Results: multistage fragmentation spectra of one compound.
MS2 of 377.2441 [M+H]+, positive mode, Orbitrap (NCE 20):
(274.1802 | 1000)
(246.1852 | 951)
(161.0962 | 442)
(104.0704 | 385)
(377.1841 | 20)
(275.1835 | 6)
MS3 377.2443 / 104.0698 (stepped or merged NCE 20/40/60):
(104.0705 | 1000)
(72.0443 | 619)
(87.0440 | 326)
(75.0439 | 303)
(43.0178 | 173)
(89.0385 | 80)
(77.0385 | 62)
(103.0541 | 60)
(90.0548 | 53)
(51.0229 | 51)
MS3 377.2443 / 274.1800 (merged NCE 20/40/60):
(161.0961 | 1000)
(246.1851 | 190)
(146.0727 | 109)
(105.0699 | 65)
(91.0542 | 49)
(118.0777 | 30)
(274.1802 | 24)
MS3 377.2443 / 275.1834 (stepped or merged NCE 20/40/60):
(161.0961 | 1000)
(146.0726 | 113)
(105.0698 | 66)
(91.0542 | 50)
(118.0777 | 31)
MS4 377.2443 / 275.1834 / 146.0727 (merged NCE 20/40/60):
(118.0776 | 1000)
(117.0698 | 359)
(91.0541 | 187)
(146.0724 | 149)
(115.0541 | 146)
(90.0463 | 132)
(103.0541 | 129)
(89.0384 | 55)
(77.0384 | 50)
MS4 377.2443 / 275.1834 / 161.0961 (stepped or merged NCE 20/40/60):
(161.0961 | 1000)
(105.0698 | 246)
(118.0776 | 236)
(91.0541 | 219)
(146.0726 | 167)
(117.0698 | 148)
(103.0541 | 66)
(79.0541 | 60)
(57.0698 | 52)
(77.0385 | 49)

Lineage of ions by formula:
C21H33N2O4+, minus C17H23NO2 gives C4H10NO2+
C21H33N2O4+, minus C4H9NO2 gives C17H24NO2+
Question: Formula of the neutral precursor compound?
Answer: C21H32N2O4
Question: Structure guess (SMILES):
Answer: COC(=O)CCNC(=O)C(CC(C)C)NC(=O)c1ccc(C(C)(C)C)cc1
